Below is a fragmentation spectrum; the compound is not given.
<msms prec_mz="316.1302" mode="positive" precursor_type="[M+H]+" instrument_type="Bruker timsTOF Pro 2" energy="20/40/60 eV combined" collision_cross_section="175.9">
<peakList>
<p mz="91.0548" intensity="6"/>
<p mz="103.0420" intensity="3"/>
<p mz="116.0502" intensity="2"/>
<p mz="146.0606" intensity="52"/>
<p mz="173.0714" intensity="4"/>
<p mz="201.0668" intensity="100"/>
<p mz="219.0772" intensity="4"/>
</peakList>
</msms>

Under [M+H]+, neutral M equals 316.1302 - 1.0073 = 315.1229 Da.
Accurate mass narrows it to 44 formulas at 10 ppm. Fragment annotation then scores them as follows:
C9H17N9O2S +1.1 ppm, 100%
C14H22NO5P -2.0 ppm, 100%
C16H17N3O4 +3.2 ppm, 100%
C14H14FN7O -4.6 ppm, 100%
Tied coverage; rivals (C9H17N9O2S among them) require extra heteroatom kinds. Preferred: C16H17N3O4, +3.2 ppm, RDBE 10.
The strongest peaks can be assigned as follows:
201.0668 C11H9N2O2+, loss of C5H9NO2
173.0714 C10H9N2O+, loss of C6H9NO3
91.0548 C7H7+, loss of C9H11N3O4
Fragment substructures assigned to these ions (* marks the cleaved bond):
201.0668 *C(=O)c1cc(-c2ccc(OC)cc2)n[nH]1
173.0714 *c1cc(-c2ccc(OC)cc2)n[nH]1
We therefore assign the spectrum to COc1ccc(-c2cc(C(=O)N(CC(=O)O)C3CC3)[nH]n2)cc1, a compound of formula C16H17N3O4.
